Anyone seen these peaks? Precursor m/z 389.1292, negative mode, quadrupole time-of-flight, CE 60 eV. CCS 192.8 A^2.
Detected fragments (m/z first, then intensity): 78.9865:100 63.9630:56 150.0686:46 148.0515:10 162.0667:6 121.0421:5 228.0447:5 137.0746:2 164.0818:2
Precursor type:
[M-H]-
Q: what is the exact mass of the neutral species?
390.1362
Ion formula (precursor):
C18H21N4O4S-
Which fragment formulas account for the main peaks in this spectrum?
150.0686 C7H8N3O-, 78.9865 CH3O2S-, 63.9630 O2S-
m/z 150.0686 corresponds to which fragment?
C7H8N3O-
Loss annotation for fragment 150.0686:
C11H13NO3S
Anyone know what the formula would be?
C18H22N4O4S
Compound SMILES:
Cc1ccc(CNC(=O)Cn2cnc3c(c2=O)CCN(S(C)(=O)=O)C3)cc1
